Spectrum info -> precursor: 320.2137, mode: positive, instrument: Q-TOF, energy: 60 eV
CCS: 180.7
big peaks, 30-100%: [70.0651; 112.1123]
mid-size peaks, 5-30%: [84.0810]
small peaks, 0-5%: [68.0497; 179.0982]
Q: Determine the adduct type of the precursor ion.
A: [M+H]+
Q: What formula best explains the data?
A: C18H26FN3O
Q: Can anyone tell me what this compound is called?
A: N-[3-fluoro-5-(pyrrolidin-1-yl)phenyl]-1-propylpyrrolidine-2-carboxamide
Q: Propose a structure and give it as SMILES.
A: CCCN1CCCC1C(=O)Nc1cc(F)cc(N2CCCC2)c1
